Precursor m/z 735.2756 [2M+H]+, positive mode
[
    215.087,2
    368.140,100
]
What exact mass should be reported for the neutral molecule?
367.1332
Which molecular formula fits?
C20H18FN3O3
Interpreted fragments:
368.140 C20H19FN3O3+
Which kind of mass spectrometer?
Bruker timsTOF Pro 2
Which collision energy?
20 eV
CCS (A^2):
263.9
